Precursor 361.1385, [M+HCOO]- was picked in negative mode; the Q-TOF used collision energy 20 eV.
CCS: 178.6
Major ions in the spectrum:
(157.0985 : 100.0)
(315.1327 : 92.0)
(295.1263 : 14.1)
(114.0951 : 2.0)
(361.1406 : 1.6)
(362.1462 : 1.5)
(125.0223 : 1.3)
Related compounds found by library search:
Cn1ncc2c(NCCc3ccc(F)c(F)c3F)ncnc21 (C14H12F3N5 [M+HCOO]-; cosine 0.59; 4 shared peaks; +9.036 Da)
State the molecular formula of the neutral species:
C15H19F3N2O2
Fragment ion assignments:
315.1327 C15H18F3N2O2-; 295.1263 C15H17F2N2O2-; 157.0985 C7H13N2O2-
Output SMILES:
O=C(NCCc1cc(F)c(F)c(F)c1)N1CCCC(CO)C1
Which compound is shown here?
3-(hydroxymethyl)-N-[2-(3,4,5-trifluorophenyl)ethyl]piperidine-1-carboxamide
